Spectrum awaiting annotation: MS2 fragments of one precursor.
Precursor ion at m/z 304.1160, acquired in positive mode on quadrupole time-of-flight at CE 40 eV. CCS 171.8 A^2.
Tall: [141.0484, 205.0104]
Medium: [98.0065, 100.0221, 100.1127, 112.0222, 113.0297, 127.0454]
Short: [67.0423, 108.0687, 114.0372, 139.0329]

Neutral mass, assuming [M+H]+: 304.1160 - 1.0073 = 303.1087 Da.
We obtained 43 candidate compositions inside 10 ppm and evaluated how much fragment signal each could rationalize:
C10H15F2N7S +3.1 ppm, 100%
C12H21N3O2S2 +4.0 ppm, 100%
C8H17F3N5O2P +5.0 ppm, 85%
C10H23FNO4PS +5.9 ppm, 91%
C7H13F4N7O2 +6.7 ppm, 85%
The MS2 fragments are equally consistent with C12H21N3O2S2 and with C10H15F2N7S; C12H21N3O2S2 is the formula (+4.0 ppm, RDBE 4).
Consistent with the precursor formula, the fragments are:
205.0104 C6H9N2O2S2+, loss of C6H13N
141.0484 C6H9N2S+, loss of C6H13NO2S
127.0454 C6H9NS+, loss of C6H13N2O2S
113.0297 C5H7NS+, loss of C7H15N2O2S
100.1127 C6H14N+, loss of C6H8N2O2S2
100.0221 C4H6NS+, loss of C8H16N2O2S
98.0065 C4H4NS+, loss of C8H18N2O2S
Bond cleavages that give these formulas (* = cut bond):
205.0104 *S(=O)(=O)NCc1sc(C)nc1C
141.0484 *NCc1sc(C)nc1C
127.0454 *Cc1sc(C)nc1C
113.0297 *c1sc(C)nc1C
It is N-[(2,4-dimethyl-1,3-thiazol-5-yl)methyl]-4-methylpiperidine-1-sulfonamide, C12H21N3O2S2; SMILES string Cc1nc(C)c(CNS(=O)(=O)N2CCC(C)CC2)s1.
